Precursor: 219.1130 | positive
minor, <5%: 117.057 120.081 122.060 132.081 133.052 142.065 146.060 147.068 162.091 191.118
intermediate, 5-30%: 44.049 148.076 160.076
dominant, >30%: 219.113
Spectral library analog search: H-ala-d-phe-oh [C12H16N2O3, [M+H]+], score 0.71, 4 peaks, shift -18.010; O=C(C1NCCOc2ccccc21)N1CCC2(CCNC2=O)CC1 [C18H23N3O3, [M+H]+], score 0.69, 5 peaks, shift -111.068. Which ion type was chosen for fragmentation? [M+H]+. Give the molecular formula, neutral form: C12H14N2O2. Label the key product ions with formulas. 162.091 C10H12NO+, 160.076 C10H10NO+, 148.076 C9H10NO+, 146.060 C9H8NO+, 122.060 C7H8NO+, 44.049 C2H6N+. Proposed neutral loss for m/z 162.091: C2H3NO. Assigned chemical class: Lupin alkaloids. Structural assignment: O=CN1CC2CC(C1)c1cccc(=O)n1C2. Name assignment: N-Formylcytisine. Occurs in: Spartium junceum, Maackia tashiroi, Ulex europaeus, Thermopsis lanceolata and 26 more. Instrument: Orbitrap ID-X. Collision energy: stepped or merged NCE 20/60.
